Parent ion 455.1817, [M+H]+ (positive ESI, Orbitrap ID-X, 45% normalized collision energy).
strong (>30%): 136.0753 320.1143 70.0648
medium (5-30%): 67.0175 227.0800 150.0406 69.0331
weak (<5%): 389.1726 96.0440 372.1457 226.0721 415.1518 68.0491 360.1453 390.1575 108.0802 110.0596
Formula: C25H22N6O3
Precursor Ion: C25H23N6O3+
Fragments: 389.1726 C21H21N6O2+, 320.1143 C17H14N5O2+, 150.0406 C5H4N5O+, 136.0753 C8H10NO+, 96.0440 C5H6NO+, 70.0648 C4H8N+, 69.0331 C4H5O+, 67.0175 C4H3O+
Groups: amide; benzene ring; pyrrolidine; imidazole; pyrimidine; alkyne
Smiles: C1(n2c(=O)n(-c3ccc(Oc4ccccc4)cc3)c3c(N)ncnc32)CCN(C(=O)C#CC)C1
Name: Tirabrutinib
